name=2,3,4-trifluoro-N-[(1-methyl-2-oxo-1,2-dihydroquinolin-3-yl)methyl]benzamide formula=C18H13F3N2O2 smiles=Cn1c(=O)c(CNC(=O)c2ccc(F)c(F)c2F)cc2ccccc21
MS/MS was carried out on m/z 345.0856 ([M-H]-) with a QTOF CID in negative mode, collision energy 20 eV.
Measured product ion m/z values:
strong (>30%): 131.0110 [C6H2F3-] 305.0736 [C18H10FN2O2-] 213.0666 [C12H9N2O2-] 345.0845 [C18H12F3N2O2-]
medium (5-30%): 325.0808 [C18H11F2N2O2-] 290.0492 [C17H7FN2O2-]
weak (<5%): 111.0042 [C6HF2-]
